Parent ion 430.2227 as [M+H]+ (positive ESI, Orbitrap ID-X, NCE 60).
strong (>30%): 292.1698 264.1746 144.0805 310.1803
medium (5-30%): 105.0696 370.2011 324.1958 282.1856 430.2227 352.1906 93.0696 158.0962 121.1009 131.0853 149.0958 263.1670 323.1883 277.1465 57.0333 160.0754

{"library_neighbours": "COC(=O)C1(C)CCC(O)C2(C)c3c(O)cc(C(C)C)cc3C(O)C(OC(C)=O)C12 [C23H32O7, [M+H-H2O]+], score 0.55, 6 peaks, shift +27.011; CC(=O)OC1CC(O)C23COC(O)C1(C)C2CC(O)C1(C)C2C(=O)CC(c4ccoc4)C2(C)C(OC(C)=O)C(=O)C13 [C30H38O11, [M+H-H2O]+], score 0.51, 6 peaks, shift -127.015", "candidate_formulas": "C24H31NO6 (+0.7 ppm), C21H32FNO7 (-2.0 ppm), C16H34F2N5O2PS (+3.6 ppm); 46 CHNOPSFCl formulas within 5 ppm", "formula": "C24H31NO6", "precursor_ion": "C24H32NO6+", "fragments": "370.2011 C22H28NO4+; 324.1958 C21H26NO2+; 310.1803 C20H24NO2+; 292.1698 C20H22NO+; 264.1746 C19H22N+", "class": "Lipids and lipid-like molecules > Prenol lipids", "smiles": "C=C1CC23CC4C5C6(C)CC(OC(C)=O)CC57C2C(O)C1C(OC(C)=O)C3(O)C7N4C6", "name": "Guan-fu base A"}
